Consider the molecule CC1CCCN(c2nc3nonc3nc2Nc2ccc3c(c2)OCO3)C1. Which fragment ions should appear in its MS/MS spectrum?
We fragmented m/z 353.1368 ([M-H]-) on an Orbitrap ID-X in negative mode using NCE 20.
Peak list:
353.135; 999 | 323.125; 57
282.134; 35 | 186.029; 42
41.998; 225
